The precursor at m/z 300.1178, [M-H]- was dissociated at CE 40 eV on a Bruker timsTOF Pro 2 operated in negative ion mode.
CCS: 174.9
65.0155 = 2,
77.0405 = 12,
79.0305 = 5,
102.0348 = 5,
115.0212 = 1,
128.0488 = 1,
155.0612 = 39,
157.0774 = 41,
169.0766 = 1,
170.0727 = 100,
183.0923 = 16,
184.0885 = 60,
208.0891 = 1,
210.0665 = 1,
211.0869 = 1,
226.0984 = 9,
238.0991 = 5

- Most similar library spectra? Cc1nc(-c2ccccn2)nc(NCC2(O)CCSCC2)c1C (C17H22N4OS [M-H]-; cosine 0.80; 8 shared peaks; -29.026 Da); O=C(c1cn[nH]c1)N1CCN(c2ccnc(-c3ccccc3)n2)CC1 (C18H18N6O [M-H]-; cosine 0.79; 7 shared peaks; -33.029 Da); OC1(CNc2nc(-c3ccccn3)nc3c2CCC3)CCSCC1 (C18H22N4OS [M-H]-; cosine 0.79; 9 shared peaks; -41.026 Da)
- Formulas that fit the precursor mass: C16H19N3OS (+0.6 ppm), C15H21ClFNO2 (+2.0 ppm), C10H22Cl2FN5 (+4.8 ppm), C16H16FN3O2 (+8.0 ppm); 31 CHNOPSFCl formulas within 10 ppm
- Assigned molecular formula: C16H19N3OS
- Deduce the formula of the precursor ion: C16H18N3OS-
- Structure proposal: OC1(CNc2ccnc(-c3ccccc3)n2)CCSCC1
- Can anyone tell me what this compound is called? 4-{[(2-phenylpyrimidin-4-yl)amino]methyl}thian-4-ol
